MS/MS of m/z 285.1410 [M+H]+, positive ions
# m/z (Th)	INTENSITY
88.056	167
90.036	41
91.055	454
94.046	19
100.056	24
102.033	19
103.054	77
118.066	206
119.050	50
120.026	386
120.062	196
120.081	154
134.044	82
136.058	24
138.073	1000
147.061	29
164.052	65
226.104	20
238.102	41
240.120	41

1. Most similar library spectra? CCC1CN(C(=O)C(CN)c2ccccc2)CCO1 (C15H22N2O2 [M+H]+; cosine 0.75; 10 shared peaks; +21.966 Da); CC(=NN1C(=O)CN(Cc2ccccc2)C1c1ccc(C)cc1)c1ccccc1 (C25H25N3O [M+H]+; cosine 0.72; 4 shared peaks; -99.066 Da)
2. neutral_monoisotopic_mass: 284.1336
3. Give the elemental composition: C14H18F2N2O2
4. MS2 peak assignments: 138.073 C5H10F2NO+; 120.026 C4H4F2NO+; 91.055 C7H7+
5. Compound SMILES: NCC(C(=O)N1CCOCC(F)(F)C1)c1ccccc1
6. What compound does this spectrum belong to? 3-amino-1-(6,6-difluoro-1,4-oxazepan-4-yl)-2-phenylpropan-1-one
7. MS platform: Bruker timsTOF Pro 2
8. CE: 40 eV
9. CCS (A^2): 163.5
